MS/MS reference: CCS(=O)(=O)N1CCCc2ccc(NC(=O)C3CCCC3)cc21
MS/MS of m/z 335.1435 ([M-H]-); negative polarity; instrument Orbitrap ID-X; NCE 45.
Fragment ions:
93.001   2, 173.072   14, 241.135   54, 242.143   100, 243.150   5
